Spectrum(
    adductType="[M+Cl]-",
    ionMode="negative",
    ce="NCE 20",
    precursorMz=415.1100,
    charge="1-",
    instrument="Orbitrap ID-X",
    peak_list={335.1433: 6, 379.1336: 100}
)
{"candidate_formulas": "C18H24N2O5S (0.0 ppm), C9H24ClF2N8O2P (-2.7 ppm), C15H22F6O4 (-4.3 ppm); 65 CHNOPSFCl formulas within 5 ppm", "formula": "C18H24N2O5S", "smiles": "C=CCC(C)NC(=O)C1CCN(S(=O)(=O)c2ccc(C(=O)O)cc2)CC1"}
